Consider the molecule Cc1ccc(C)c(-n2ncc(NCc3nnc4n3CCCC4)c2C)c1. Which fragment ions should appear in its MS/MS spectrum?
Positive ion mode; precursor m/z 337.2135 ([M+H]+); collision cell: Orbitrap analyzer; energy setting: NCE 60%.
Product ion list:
-----
214.134 / 0.05 C13H16N3+
187.123 / 0.02 C12H15N2+
157.076 / 0.03
146.096 / 0.03
137.094 / 0.03 C7H11N3+
136.087 / 0.14 C7H10N3+
132.080 / 0.03
131.073 / 0.02
124.086 / 1.00 C6H10N3+
100.050 / 0.08
96.055 / 0.05 C4H6N3+
83.047 / 0.03 C3H5N3+
82.065 / 0.02
82.040 / 0.03 C3H4N3+
56.049 / 0.03
-----
